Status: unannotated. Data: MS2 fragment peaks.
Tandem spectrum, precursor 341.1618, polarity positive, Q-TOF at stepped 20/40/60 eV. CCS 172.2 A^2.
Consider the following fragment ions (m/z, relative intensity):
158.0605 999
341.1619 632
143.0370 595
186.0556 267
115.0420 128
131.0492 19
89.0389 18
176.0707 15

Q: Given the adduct [M+H]+, what is the neutral mass? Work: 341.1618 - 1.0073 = 340.1545 Da.
With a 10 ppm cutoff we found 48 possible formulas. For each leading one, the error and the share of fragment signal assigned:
C15H21FN4O4 -0.5 ppm, 100%
C11H20N10OS +0.9 ppm, 100%
C18H20N4O3 +2.9 ppm, 100%
C13H21ClN8O +5.4 ppm, 100%
C12H21N8O2P +5.9 ppm, 100%
Candidate C18H20N4O3 preferred (+2.9 ppm, RDBE 11); candidates such as C15H21FN4O4 achieve the same coverage only with more heteroatom kinds.
Fragment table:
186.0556 C11H8NO2+, loss of C7H13N3O
158.0605 C10H8NO+, loss of C8H13N3O2
115.0420 C8H5N+, loss of C10H16N3O3
Cleavage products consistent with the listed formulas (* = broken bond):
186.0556 *C(=O)c1cc2ccccc2c(OC)n1
158.0605 *c1cc2ccccc2c(OC)n1
The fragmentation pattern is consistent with n1c(C(=O)N2CCC3C(C2)NC(=O)N3C)cc2ccccc2c1OC, formula C18H20N4O3.
